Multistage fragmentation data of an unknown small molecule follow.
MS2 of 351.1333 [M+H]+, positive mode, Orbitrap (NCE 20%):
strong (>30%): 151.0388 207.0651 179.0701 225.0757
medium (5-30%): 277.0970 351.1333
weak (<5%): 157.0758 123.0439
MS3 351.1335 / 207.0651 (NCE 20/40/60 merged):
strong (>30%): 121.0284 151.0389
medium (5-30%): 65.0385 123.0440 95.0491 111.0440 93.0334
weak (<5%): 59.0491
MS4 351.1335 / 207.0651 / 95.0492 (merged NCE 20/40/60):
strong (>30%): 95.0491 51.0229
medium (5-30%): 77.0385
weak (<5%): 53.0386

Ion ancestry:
C20H19N2O4+, minus C9H8N2 gives C11H11O4+, minus C5H4O3 gives C6H7O+
Give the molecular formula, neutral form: C20H18N2O4. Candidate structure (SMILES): CCOC(=O)COc1ccccc1C(=O)c1cnn(-c2ccccc2)c1.
